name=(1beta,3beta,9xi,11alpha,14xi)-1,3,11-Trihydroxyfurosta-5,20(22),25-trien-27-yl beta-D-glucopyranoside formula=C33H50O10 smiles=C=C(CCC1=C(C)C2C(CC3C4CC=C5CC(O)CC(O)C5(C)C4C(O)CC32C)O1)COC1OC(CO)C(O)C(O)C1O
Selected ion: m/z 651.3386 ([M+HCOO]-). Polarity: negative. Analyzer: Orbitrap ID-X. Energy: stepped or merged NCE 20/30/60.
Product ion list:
Mz: [59.0135, 89.0240, 101.0241, 119.0346, 71.0135, 113.0240, 605.3315, 443.2780, 651.3372, 44.9978, 161.0450, 85.0293]
height: [100, 89, 79, 72, 64, 53, 52, 51, 49, 39, 31, 23]
